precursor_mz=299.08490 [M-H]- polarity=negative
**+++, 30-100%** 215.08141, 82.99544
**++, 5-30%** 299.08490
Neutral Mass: 300.0932
Formula: C16H16N2O2S
Rdbe: 10
Smiles: c1(NC(=O)c2cccs2)cccc(NC(=O)C2CC2)c1C
Name: N-{3-[(cyclopropylcarbonyl)amino]-2-methylphenyl}thiophene-2-carboxamide
Instrument: Orbitrap ID-X
Collision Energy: NCE 30
